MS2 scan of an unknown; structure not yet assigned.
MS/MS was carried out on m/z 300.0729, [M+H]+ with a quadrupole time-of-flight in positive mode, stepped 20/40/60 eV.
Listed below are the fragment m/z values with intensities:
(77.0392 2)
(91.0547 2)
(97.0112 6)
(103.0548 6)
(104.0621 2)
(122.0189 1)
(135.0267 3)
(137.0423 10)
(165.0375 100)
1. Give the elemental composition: C13H17NO3S2
2. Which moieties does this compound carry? amide, thiophene
3. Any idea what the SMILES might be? O=C(NC1CCS(=O)(=O)C1)c1csc2c1CCCC2
